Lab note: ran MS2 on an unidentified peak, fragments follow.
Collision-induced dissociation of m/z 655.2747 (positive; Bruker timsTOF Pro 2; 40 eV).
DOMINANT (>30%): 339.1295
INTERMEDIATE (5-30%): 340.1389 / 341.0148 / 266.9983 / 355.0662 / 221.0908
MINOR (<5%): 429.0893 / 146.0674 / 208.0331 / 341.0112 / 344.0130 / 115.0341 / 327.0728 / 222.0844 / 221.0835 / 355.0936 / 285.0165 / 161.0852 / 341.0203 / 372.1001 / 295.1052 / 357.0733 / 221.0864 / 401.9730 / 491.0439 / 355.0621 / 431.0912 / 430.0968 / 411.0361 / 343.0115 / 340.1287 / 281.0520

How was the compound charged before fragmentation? [2M+Na]+
Give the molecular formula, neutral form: C17H20N2O4
Structural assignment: Cc1noc(C)c1C(C)NC(=O)CCc1ccc(C(=O)O)cc1
